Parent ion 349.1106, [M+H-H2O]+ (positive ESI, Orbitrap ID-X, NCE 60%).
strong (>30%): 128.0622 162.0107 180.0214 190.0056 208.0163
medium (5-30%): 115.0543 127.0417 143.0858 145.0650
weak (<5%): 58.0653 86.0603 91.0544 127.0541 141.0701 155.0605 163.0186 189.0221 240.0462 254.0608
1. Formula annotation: C21H19ClN2O2
2. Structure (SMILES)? O=C(NCC1(C(O)c2ccccc2)CC1)c1cc(Cl)cc2cccnc12
